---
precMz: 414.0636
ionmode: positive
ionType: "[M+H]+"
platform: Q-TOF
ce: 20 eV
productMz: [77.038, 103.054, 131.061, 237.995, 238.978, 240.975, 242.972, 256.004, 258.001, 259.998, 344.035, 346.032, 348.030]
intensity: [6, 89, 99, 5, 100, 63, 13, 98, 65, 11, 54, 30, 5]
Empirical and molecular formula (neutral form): C18H13Cl2N7O
Precursor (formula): C18H14Cl2N7O+
Peak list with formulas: 344.035 C17H12Cl2N3O+, 256.004 C10H8Cl2N3O+, 238.978 C10H5Cl2N2O+
Determine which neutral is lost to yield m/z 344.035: CH2N4
SMILES: O=C(NC(c1ccccc1)c1nn[nH]n1)c1ccn(-c2ccc(Cl)cc2Cl)n1
